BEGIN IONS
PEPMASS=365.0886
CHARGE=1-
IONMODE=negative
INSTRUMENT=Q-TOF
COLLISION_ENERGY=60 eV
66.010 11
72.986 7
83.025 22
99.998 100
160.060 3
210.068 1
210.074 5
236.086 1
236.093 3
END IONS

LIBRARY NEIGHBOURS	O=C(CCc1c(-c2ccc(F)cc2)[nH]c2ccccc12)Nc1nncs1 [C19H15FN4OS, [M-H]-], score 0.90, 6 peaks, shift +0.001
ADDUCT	[M-H]-
NEUTRAL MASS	366.0951
CANDIDATE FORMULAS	C16H16F2N4O2S (-0.9 ppm), C19H15FN4OS (+2.2 ppm), C11H20ClN6O4P (-3.7 ppm); 139 CHNOPSFCl formulas within 10 ppm
FORMULA	C19H15FN4OS
PRECURSOR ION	C19H14FN4OS-
FRAGMENTS	210.074 C14H9FN-, 99.998 C2H2N3S-
SMILES	c1(F)ccc2[nH]c(-c3ccccc3)c(CCC(=O)Nc3nncs3)c2c1
